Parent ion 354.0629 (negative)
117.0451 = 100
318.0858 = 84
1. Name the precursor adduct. [M+Cl]-
2. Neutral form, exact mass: 319.0932
3. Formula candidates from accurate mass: C16H12F3N3O (+0.8 ppm), C8H19FN3O7P (-3.0 ppm), C10H22FNO5S2 (+3.6 ppm); 32 CHNOPSFCl formulas within 5 ppm
4. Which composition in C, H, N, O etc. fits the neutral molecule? C16H12F3N3O
5. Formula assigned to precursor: C16H12ClF3N3O-
6. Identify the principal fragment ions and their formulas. 318.0858 C16H11F3N3O-; 117.0451 C7H5N2-
7. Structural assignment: O=C(NCc1cccc(C(F)(F)F)c1)c1c[nH]c2ncccc12
8. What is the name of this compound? N-{[3-(TRIFLUOROMETHYL)PHENYL]METHYL}-1H-PYRROLO[2,3-B]PYRIDINE-3-CARBOXAMIDE
9. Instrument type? Orbitrap ID-X
10. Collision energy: NCE 15/20/60 merged
